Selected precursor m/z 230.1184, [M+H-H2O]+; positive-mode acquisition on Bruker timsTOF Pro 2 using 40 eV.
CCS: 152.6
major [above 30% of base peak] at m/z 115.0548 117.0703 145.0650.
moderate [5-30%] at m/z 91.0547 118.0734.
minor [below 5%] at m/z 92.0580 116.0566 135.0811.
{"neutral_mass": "247.1208", "fragments": "145.0650 C10H9O+; 117.0703 C9H9+; 115.0548 C9H7+", "diagnostic_ions": "91.0547 = benzyl/tropylium", "formula": "C14H17NO3", "rdbe": "7", "groups": "carboxylic acid; amide; benzene ring", "smiles": "CC(CNC(=O)c1cccc2c1CCC2)C(=O)O"}
